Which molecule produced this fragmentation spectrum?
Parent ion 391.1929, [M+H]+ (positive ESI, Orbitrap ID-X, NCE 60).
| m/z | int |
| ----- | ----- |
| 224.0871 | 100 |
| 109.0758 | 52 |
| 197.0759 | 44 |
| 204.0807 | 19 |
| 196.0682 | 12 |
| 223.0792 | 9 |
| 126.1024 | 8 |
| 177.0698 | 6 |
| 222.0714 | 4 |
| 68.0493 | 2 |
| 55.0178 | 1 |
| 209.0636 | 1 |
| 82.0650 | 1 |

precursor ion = C23H24FN4O+
formula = C23H23FN4O
smiles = Cn1cc(CCNC(=O)CCc2c(-c3ccccc3)[nH]c3ccc(F)cc23)cn1
